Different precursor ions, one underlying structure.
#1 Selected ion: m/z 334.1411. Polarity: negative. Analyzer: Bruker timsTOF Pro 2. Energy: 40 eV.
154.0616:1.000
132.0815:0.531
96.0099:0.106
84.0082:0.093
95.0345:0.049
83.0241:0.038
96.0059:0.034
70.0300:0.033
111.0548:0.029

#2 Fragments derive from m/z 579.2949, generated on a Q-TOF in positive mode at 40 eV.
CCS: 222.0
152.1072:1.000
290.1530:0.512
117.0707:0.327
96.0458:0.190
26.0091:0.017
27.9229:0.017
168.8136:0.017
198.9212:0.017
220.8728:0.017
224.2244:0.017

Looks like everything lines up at 289.1429 from 334.1411 as [M+HCOO]-, 289.1438 from 579.2949 as [2M+H]+ neutral.
Formula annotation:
C15H19N3O3
Major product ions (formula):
from the [M+HCOO]- precursor, 154.0616 C6H8N3O2-; 132.0815 C9H10N-; 96.0099 C4H2NO2-; 84.0082 C3H2NO2-; 83.0241 C3H3N2O-
Structure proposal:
Cc1cc(CNC(=O)NC(CO)Cc2ccccc2)on1
